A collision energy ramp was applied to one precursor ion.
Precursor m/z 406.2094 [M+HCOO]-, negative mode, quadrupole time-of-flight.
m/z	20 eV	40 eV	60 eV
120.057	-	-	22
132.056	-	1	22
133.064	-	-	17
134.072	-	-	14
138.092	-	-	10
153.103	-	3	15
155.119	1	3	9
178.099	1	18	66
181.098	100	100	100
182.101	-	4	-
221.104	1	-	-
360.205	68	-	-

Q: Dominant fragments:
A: 360.205 C18H26N5O3-, 181.098 C9H13N2O2-, 178.099 C9H12N3O-, 153.103 C8H13N2O-, 138.092 C8H12NO-, 134.072 C7H8N3-, 132.056 C7H6N3-, 120.057 C6H6N3-
Q: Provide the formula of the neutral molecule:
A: C18H27N5O3
Q: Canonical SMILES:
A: NC(=O)C1CCCCCC1NC(=O)Nc1ccc(N2CCOCC2)nc1
